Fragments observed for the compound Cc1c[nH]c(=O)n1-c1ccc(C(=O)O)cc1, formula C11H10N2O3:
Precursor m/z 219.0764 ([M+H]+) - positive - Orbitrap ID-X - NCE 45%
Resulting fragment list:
over 30%: 117.057	130.065	132.081 | 5 to 30%: 105.033 [C7H5O+]	105.070	173.071 [C10H9N2O+]	175.087 [C10H11N2O+]	219.076 [C11H11N2O3+]
